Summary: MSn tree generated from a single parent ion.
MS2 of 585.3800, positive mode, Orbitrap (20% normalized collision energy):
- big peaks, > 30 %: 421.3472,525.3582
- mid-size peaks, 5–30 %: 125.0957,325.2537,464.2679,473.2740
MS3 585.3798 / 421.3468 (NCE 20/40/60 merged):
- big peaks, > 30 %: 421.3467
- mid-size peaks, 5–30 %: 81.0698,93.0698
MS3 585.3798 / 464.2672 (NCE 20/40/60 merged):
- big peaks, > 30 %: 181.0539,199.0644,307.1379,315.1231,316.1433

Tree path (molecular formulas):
C35H53O7+, minus C5H8O6 gives C30H45O+
Q: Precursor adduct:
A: [M+H-2H2O]+
Q: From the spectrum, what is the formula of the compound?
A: C35H56O9
Q: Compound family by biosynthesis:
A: Terpenoids; Triterpenoids
Q: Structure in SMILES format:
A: C=C(C)C(O)CCC(C)(O)C1(O)CCC2(C)C1C(OC(C)=O)CC1C3(C)CCC(OC(=O)CC(=O)O)C(C)(C)C3CCC12C
